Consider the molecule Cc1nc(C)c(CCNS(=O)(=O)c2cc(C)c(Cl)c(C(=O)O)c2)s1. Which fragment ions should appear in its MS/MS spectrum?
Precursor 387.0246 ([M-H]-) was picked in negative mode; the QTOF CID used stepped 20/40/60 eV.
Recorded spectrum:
Small (≤ 5 %) | 111.0147, 125.0167, 126.0384, 140.0273
Medium (5–30 %) | 188.9782, 307.0582
Large (> 30 %) | 203.9896, 343.0344
Ion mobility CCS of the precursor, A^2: 183.7
